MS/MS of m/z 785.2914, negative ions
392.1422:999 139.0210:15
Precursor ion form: [2M-H]-
Provide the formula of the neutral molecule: C22H20FN3O3
Instrument: Bruker timsTOF Pro 2
Collision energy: 40 eV
CCS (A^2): 280.2
